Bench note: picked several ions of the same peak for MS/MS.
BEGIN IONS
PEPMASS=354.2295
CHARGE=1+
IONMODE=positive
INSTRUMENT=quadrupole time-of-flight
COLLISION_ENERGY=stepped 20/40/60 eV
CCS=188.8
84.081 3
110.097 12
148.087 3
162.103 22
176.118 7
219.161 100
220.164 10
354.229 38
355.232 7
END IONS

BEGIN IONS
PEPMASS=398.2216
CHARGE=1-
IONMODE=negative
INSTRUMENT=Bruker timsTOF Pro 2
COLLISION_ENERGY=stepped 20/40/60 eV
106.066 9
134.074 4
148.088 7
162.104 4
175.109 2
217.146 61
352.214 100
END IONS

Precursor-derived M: 353.2222 from 354.2295 as [M+H]+; 353.2234 from 398.2216 as [M+HCOO]-.
Molecular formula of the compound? C20H27N5O. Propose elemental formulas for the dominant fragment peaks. from the [M+H]+ precursor, 219.161 C12H19N4+; 176.118 C10H14N3+; 162.103 C9H12N3+; 110.097 C7H12N+. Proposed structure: CC(C(=O)N(C)c1ccccc1)N1CCC(c2n[nH]c(C3CC3)n2)CC1.
